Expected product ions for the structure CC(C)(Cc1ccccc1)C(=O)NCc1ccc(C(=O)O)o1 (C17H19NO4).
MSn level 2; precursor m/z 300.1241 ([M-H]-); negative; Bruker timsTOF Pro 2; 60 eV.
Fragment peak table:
**Dominant [> 30 %]** 96.0455 [C5H6NO-]
**Intermediate [5–30 %]** 81.0220 94.0299 [C5H4NO-] 108.0475 [C6H6NO-] 149.0466 170.0637 200.1094
**Minor [≤ 5 %]** 68.0495 95.0377 [C5H5NO-]
